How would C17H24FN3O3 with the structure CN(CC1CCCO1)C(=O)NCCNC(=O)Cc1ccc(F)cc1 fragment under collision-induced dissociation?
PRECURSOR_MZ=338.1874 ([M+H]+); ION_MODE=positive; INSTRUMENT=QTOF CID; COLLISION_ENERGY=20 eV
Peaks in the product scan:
abundant [> 30 %]: 116.107 [C6H14NO+]
less abundant [5–30 %]: 338.188 [C17H25FN3O3+],142.087 [C7H12NO2+],87.056 [C3H7N2O+],223.088 [C11H12FN2O2+]
low abundance [≤ 5 %]: 85.065 [C5H9O+],114.092 [C6H12NO+]
CCS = 183.2
